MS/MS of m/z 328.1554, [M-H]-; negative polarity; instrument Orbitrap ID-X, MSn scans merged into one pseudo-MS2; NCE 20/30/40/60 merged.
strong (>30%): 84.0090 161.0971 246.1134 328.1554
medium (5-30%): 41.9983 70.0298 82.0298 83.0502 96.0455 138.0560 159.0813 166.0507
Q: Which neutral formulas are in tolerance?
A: C19H23NO4 (-0.1 ppm), C11H25ClFN5O3 (-1.0 ppm), C11H27N3O6S (+1.9 ppm), C16H24FNO5 (-3.6 ppm), C14H23F4NO3 (+3.9 ppm); 18 CHNOPSFCl formulas within 5 ppm
Q: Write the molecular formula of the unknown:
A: C19H23NO4
Q: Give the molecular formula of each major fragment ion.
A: 246.1134 C14H16NO3-; 161.0971 C11H13O-; 84.0090 C3H2NO2-
Q: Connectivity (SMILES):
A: Cc1ccc(C(O)CNC(=O)C2(c3ccccc3)CCOCC2)o1
